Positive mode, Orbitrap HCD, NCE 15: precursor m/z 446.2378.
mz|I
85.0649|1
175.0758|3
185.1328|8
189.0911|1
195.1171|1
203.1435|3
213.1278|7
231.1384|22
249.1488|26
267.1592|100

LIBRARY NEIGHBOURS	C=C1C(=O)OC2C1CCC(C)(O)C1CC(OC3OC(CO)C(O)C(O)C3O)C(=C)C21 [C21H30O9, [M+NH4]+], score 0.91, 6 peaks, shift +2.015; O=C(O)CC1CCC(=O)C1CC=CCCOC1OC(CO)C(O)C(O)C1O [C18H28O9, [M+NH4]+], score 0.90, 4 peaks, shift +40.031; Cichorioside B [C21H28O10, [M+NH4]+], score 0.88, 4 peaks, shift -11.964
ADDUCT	[M+NH4]+
CANDIDATE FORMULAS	C15H33FN6O3S2 (0.0 ppm), C21H32O9 (-1.5 ppm), C22H36O4S2 (-3.6 ppm), C20H30F2N4O2S (-4.2 ppm), C20H36ClF2O3P (-4.4 ppm); 66 CHNOPSFCl formulas within 5 ppm
FORMULA	C21H32O9
FRAGMENTS	267.1592 C15H23O4+, 249.1488 C15H21O3+, 231.1384 C15H19O2+, 213.1278 C15H17O+, 185.1328 C14H17+
CLASS	Lipids and lipid-like molecules > Prenol lipids > Terpene lactones
SMILES	C=C1C(=O)OC2CC(C)=C(C(C)CCCOC3OC(CO)C(O)C(O)C3O)C(O)C12
